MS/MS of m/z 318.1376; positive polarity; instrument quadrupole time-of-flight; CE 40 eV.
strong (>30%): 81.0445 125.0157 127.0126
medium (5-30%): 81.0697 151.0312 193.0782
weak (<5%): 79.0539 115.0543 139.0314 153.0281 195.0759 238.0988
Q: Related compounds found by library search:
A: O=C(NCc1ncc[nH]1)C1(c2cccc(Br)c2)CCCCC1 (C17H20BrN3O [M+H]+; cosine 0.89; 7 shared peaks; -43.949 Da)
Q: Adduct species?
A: [M+H]+
Q: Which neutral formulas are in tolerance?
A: C17H20ClN3O (+2.6 ppm), C12H26ClFNO3P (-6.2 ppm), C11H25Cl2N3O3 (+9.5 ppm); 41 CHNOPSFCl formulas within 10 ppm
Q: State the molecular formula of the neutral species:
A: C17H20ClN3O
Q: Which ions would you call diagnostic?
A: 125.0157 = chlorobenzyl
Q: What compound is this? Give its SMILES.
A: O=C(NCc1c[nH]cn1)C1(c2cccc(Cl)c2)CCCCC1
